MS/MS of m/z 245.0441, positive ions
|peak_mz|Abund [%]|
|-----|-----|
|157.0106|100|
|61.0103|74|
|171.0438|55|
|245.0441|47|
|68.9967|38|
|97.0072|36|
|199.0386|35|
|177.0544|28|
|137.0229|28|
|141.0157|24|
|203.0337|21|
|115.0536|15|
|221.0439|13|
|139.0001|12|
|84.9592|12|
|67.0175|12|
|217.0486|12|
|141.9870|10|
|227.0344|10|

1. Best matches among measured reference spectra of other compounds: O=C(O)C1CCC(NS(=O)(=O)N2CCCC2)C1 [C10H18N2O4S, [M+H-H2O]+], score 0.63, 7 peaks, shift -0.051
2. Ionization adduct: [M+H]+
3. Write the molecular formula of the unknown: C13H8O5
4. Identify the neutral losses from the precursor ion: H2O (water) to 227.0344, CO (carbon monoxide) to 217.0486
5. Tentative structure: O=c1c2cc(O)ccc2oc2cc(O)cc(O)c12
6. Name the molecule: Gentisein
7. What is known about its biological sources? Gentiana lutea, Garcinia dulcis, Securidaca inappendiculata, among others
8. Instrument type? Orbitrap ID-X
9. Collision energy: 60% (normalized)
